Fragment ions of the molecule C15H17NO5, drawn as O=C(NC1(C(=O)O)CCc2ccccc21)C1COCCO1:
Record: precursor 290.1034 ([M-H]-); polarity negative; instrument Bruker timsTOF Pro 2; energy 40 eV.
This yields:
m/z | int
--- | ---
86.025 | 30
115.055 | 26
130.066 | 93
132.081 | 6
141.070 | 3
156.081 | 3
158.061 | 3
174.092 | 13
184.076 | 10
202.087 | 100
CCS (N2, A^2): 171.9
